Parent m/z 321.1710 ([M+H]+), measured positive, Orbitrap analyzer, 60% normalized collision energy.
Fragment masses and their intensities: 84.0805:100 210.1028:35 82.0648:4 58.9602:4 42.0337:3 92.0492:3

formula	C19H20N4O
precursor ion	C19H21N4O+
fragments	210.1028 C13H12N3+, 84.0805 C5H10N+, 82.0648 C5H8N+
groups	amide; tertiary amine; benzene ring; pyrrolidine; imidazole
smiles	CN1CCCC1C(=O)Nc1ccc(-c2nc3ccccc3[nH]2)cc1
